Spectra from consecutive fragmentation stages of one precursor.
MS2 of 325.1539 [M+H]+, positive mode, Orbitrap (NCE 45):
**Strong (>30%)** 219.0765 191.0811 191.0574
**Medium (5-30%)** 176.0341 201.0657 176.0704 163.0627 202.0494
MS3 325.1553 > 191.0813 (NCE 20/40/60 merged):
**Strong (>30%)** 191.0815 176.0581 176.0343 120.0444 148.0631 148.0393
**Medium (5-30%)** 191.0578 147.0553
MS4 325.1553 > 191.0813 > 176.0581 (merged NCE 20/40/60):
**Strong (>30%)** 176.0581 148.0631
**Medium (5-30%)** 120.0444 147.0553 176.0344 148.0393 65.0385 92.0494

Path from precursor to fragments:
C19H21N2O3+ -(C9H10O)-> C10H11N2O2+ -(CH3)-> C9H8N2O2+
formula: C19H20N2O3
smiles: COc1ccc2c(c1OC)C(C)=NC(Cc1ccccc1)C(=O)N2
